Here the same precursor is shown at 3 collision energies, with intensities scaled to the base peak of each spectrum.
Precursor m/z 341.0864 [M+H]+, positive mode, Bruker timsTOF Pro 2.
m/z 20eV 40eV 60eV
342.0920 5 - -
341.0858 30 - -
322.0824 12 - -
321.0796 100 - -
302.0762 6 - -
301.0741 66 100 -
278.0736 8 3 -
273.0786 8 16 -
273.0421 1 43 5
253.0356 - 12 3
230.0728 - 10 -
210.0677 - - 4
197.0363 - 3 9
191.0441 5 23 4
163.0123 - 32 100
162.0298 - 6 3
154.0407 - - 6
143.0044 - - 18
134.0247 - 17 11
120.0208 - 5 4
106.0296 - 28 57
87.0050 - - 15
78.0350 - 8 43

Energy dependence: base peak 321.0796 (C14H11F2N4O3+) at low CE -> 163.0123 (C5H2F3N2O+) at high CE.
FRAGMENTS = 321.0796 C14H11F2N4O3+, 301.0741 C14H10FN4O3+, 273.0786 C13H10FN4O2+, 273.0421 C12H6FN4O3+, 253.0356 C12H5N4O3+, 163.0123 C5H2F3N2O+, 143.0044 C5HF2N2O+
FORMULA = C14H11F3N4O3
SMILES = CCn1cc(C(=O)Nc2ccc3oc(=O)[nH]c3c2)c(C(F)(F)F)n1
NAME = 1-ethyl-N-(2-oxo-2,3-dihydro-1,3-benzoxazol-5-yl)-3-(trifluoromethyl)-1H-pyrazole-4-carboxamide
